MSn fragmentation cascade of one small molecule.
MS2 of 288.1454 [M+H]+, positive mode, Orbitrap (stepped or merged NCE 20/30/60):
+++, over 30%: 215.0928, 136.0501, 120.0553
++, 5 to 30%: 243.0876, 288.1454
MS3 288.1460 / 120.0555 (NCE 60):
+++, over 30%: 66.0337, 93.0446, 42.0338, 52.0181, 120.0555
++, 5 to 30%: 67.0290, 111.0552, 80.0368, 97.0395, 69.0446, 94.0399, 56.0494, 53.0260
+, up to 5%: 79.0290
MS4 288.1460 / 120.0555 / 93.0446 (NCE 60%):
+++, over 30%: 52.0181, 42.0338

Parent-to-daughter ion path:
C14H18N5O2+, minus C8H12N2O2 gives C6H6N3+, minus CHN gives C5H5N2+
formula	C14H17N5O2
smiles	CN(C)C(=O)C1CCCN1C(=O)c1nccn2ccnc12
